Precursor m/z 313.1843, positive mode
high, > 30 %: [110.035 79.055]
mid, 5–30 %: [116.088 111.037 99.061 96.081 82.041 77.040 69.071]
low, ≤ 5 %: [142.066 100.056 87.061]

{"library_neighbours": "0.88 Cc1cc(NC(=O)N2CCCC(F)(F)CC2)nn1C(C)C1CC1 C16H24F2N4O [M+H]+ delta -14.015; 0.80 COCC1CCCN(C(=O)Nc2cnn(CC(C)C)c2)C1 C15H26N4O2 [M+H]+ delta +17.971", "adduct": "[M+H]+", "formula": "C15H22F2N4O", "name": "N-[1-(1-cyclopropylethyl)-1H-pyrazol-4-yl]-4,4-difluoro-3-methylpiperidine-1-carboxamide", "smiles": "CC(C1CC1)n1cc(NC(=O)N2CCC(F)(F)C(C)C2)cn1", "instrument": "Bruker timsTOF Pro 2", "collision_energy": "60 eV", "ccs": "180.2"}
